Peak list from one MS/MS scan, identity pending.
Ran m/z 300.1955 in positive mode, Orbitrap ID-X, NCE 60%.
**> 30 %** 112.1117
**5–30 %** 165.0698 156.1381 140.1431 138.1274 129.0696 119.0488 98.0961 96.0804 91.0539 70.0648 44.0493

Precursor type [M+H]+; M(neutral) = 300.1955 - 1.0073 = 299.1882 Da.
Mass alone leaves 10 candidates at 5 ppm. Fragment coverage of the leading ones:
C19H25NO2 -1.0 ppm, 96%
C14H26ClN5 +1.8 ppm, 80%
C12H22FN7O +4.1 ppm, 93%
C16H26FNO3 -4.8 ppm, 85%
best_formula=C19H25NO2 ppm_error=-1.0 rdbe=8
Taking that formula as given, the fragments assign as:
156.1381 C9H18NO+, loss of C10H8O
138.1274 C9H16N+, loss of C10H10O2
112.1117 C7H14N+, loss of C12H12O2
98.0961 C6H12N+, loss of C13H14O2
70.0648 C4H8N+, loss of C15H18O2
Explained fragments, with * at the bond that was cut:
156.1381 *CC(O)CN1CCC(C)CC1
138.1274 *CC(*)CN1CCC(C)CC1
112.1117 *CN1CCC(C)CC1
98.0961 *N1CCC(C)CC1
Candidate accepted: c1cc(OCC(O)CN2CCC(C)CC2)cc2ccccc12, C19H25NO2.
